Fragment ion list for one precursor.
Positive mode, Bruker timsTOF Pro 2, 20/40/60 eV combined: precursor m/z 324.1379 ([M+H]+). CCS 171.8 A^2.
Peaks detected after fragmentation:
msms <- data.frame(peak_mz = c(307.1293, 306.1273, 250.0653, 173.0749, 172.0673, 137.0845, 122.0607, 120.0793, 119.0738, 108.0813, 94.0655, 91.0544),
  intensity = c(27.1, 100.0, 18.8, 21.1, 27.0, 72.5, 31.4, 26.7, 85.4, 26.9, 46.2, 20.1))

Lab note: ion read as [M+H]+, so M = 324.1379 - 1.0073 = 323.1306 Da.
Of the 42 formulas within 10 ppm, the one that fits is C15H21N3O3S (+0.8 ppm, RDBE 7).
Interpretation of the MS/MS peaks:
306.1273 C15H20N3O2S+, loss of water (H2O)
137.0845 C8H11NO+, loss of C7H11N2O2S
122.0607 C7H8NO+, loss of C8H14N2O2S
119.0738 C8H9N+, loss of C7H13N2O3S
94.0655 C6H8N+, loss of C9H14N2O3S
The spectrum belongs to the C15H21N3O3S compound CCC(C)n1cnc(S(=O)(=O)Nc2cc(CO)ccc2C)c1.
